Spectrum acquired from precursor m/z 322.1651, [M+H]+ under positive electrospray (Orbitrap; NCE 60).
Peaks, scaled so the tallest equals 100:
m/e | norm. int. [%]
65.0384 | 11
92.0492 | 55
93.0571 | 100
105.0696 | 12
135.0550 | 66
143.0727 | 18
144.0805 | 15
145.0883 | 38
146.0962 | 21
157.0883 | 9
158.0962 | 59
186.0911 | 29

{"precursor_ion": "C18H20N5O+", "fragments": "135.0550 C7H7N2O+; 93.0571 C6H7N+; 92.0492 C6H6N+", "formula": "C18H19N5O", "groups": "amide; benzene ring; pyridine", "smiles": "Cc1ccc(-n2nnc(C(=O)NCc3cccnc3)c2C)c(C)c1"}
